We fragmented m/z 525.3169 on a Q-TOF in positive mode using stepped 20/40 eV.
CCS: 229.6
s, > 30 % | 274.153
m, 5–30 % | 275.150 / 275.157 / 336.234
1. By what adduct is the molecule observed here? [2M+Na]+
2. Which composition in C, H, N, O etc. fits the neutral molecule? C13H21N3O2
3. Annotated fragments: 274.153 C13H21N3NaO2+
